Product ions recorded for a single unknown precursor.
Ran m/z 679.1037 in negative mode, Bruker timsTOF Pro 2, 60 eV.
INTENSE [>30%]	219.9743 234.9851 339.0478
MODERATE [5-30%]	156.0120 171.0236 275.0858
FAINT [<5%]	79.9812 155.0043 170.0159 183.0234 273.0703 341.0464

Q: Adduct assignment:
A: [2M-H]-
Q: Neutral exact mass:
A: 340.0551
Q: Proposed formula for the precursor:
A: C28H31N4O8S4-
Q: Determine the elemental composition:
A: C14H16N2O4S2
Q: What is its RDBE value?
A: 8
Q: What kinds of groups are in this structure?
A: sulfonamide, benzene ring
Q: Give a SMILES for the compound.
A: Cc1ccc(CNS(=O)(=O)c2cccc(S(N)(=O)=O)c2)cc1
